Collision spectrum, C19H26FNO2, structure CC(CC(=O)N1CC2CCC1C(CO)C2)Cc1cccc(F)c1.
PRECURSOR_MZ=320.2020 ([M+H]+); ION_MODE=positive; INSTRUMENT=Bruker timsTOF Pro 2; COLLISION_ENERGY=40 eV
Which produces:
idx;peak_mz;Relative intensity (%);ion
1;79.0544;27;C6H7+
2;81.0701;6;C6H9+
3;91.0547;9;C7H7+
4;95.0856;4;C7H11+
5;107.0857;29;C8H11+
6;109.0451;82;C7H6F+
7;124.1125;100;C8H14N+
8;142.1230;22;C8H16NO+
9;151.0922;6;C10H12F+
10;161.0769;19;C11H10F+
11;179.0872;36;C11H12FO+
12;320.2026;26;C19H27FNO2+
